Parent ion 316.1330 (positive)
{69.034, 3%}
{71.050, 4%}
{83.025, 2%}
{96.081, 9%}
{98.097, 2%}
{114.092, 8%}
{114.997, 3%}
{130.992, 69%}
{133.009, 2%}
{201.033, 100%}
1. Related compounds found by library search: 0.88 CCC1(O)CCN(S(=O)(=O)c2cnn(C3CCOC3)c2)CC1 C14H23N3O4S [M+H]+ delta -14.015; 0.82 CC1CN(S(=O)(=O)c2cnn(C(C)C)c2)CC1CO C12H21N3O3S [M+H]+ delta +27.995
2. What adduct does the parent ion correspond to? [M+H]+
3. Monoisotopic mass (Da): 315.1253
4. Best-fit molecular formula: C13H21N3O4S
5. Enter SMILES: C1C(C)C(CO)CN1S(=O)(=O)c1cnn(C2CCOC2)c1
6. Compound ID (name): [(3S,4S)-4-methyl-1-{[1-(oxolan-3-yl)-1H-pyrazol-4-yl]sulfonyl}pyrrolidin-3-yl]methanol
7. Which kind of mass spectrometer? Bruker timsTOF Pro 2
8. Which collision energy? 40 eV
9. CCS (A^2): 169.6
